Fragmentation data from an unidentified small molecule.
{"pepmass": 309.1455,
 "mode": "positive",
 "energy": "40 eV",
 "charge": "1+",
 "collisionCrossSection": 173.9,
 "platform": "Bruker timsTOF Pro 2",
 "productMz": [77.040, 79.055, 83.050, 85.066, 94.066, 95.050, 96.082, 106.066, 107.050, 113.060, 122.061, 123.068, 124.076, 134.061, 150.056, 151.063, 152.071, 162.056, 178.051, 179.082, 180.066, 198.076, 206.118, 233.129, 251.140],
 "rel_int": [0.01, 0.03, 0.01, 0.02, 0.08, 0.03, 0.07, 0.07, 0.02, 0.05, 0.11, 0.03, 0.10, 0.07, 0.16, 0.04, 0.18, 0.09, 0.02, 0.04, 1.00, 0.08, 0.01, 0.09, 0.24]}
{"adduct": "[M+H]+", "neutral_mass": "308.1372", "formula": "C15H20N2O5", "smiles": "CC1(C)COC(=O)C1NC(=O)c1coc(C2CCOCC2)n1"}
